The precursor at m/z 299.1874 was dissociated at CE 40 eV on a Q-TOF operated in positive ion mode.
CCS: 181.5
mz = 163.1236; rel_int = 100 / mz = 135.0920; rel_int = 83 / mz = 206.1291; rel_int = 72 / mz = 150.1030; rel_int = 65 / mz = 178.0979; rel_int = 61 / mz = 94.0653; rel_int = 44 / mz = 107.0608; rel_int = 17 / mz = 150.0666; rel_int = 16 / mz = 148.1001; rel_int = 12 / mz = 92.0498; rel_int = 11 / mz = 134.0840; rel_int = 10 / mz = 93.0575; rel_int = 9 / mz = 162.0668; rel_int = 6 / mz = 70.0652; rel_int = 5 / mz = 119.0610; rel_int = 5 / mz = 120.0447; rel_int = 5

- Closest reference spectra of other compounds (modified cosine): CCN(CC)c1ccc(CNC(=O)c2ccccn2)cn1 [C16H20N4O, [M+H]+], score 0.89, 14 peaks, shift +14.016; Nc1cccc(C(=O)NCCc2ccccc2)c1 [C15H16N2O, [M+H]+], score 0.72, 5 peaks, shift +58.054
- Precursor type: [M+H]+
- How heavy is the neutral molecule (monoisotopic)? 298.1794
- So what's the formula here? C17H22N4O
- Identify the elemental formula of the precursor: C17H23N4O+
- Functional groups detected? amide; pyridine
- Translate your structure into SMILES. n1cc(CNC(=O)c2cccc(C)n2)ccc1N(CC)CC
